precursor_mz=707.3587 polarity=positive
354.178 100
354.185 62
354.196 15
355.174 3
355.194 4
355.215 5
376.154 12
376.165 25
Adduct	[2M+H]+
Neutral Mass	353.1739
Formula	C20H23N3O3
Instrument	Bruker timsTOF Pro 2
Collision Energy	20 eV
